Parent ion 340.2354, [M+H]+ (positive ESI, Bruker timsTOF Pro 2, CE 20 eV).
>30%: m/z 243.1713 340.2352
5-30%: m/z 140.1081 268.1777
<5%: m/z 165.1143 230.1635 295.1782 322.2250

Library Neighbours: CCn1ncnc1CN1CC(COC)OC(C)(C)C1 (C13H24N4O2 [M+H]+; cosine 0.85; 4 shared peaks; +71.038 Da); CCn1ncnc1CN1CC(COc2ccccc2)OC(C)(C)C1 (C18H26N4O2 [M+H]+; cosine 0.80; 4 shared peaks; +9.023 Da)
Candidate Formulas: C13H30FN5O4 (-0.2 ppm), C16H29N5O3 (+3.2 ppm), C14H31F2N5S (+3.8 ppm), C13H33N5O3S (-6.7 ppm); 15 CHNOPSFCl formulas within 10 ppm
Formula: C16H29N5O3
Fragments: 268.1777 C12H22N5O2+, 243.1713 C12H23N2O3+, 140.1081 C8H14NO+
Groups: amide; tertiary amine; morpholine
Smiles: N1(Cc2ncnn2CC)CC(COCC(=O)N(C)C)OC(C)(C)C1
